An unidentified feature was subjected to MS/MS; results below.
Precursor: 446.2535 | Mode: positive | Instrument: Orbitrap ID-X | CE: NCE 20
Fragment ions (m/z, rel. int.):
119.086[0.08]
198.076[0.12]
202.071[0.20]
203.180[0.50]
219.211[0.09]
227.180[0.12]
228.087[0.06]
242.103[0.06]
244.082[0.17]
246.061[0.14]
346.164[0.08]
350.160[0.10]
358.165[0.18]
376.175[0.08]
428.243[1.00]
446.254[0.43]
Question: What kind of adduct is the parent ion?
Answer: [M+H]+
Question: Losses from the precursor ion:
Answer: H2O (water) to 428.243
Question: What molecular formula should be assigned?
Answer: C25H35NO6
Question: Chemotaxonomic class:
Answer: Sesquiterpenoids
Question: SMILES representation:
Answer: CC=C(C)C1C=CC2CC(C)CC(C)C2C1C(O)=C1C(=O)NC(CC(C)(O)C(=O)O)C1=O
Question: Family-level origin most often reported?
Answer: Chaetomiaceae
